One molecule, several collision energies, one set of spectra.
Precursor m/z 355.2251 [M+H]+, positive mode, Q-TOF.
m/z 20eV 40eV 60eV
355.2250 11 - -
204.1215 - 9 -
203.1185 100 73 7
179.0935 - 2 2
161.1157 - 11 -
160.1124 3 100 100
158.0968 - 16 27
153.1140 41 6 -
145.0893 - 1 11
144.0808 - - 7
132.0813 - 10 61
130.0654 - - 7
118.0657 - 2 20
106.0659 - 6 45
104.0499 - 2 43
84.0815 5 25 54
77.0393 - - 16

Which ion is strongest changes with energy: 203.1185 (C12H15N2O+) at the low end, 160.1124 (C11H14N+) at the high end.
Q: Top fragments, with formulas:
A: 203.1185 C12H15N2O+; 160.1124 C11H14N+; 158.0968 C11H12N+; 153.1140 C7H13N4+; 145.0893 C10H11N+; 132.0813 C9H10N+; 118.0657 C8H8N+; 106.0659 C7H8N+
Q: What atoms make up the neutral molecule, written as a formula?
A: C19H26N6O
Q: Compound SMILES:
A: O=C(NC1CCN(c2ccccc2)CC1)N1CCCC(n2cncn2)C1
